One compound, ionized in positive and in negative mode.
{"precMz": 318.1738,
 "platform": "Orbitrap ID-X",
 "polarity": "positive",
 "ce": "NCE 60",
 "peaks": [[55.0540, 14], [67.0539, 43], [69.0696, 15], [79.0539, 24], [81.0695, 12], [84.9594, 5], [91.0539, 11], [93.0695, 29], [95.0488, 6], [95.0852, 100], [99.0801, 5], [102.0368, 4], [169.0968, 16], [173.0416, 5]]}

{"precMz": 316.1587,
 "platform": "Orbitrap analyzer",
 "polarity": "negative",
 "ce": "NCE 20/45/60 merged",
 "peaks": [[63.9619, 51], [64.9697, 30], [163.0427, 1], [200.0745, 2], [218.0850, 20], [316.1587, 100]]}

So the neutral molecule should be 317.1665 from 318.1738 as [M+H]+, 317.1660 from 316.1587 as [M-H]-.
- Provide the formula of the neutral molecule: C15H27NO4S
- Fragment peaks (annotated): from the [M+H]+ precursor, 95.0852 C7H11+, 93.0695 C7H9+, 79.0539 C6H7+, 69.0696 C5H9+, 67.0539 C5H7+
- Please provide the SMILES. C1COCCC12CCCC2NS(=O)(=O)CCC1CCOC1
